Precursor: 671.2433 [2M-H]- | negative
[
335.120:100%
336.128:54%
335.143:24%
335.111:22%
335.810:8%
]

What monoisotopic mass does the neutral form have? 336.1256
What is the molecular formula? C15H20N4O3S
Double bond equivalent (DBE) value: 8
MS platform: Bruker timsTOF Pro 2
Energy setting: 40 eV
CCS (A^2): 252.7
